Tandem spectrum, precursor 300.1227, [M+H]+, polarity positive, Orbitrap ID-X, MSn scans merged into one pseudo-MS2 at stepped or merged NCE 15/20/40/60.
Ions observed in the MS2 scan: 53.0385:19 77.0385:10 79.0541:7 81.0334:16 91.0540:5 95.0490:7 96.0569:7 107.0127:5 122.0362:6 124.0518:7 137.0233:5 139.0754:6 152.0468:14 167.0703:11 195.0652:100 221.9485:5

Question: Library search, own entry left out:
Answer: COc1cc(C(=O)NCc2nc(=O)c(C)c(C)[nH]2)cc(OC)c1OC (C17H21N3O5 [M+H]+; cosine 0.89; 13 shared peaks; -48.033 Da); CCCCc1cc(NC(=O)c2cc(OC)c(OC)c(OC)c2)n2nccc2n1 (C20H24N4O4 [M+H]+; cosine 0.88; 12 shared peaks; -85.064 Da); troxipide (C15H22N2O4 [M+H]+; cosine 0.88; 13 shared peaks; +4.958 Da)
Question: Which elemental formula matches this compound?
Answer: C17H17NO4
Question: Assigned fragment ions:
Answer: 91.0540 C7H7+, 79.0541 C6H7+, 77.0385 C6H5+
Question: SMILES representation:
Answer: O=C(O)CC(NC(=O)OCc1ccccc1)c1ccccc1
